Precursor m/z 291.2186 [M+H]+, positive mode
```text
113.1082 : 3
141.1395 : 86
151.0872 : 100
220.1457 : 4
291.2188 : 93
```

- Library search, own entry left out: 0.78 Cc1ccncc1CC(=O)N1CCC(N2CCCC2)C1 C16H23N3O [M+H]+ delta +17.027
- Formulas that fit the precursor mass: C16H26N4O (+2.3 ppm), C14H31N2O2P (-3.4 ppm), C15H30O5 (+6.9 ppm); 8 CHNOPSFCl formulas within 10 ppm
- Which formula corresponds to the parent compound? C16H26N4O
- Which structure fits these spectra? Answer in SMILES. Cc1n[nH]c(C(C)C)c1C(=O)N1CCC(N2CCCC2)C1
- Name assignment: 1'-[3-methyl-5-(propan-2-yl)-1H-pyrazole-4-carbonyl]-1,3'-bipyrrolidine
- Instrument: Bruker timsTOF Pro 2
- CE: 20 eV
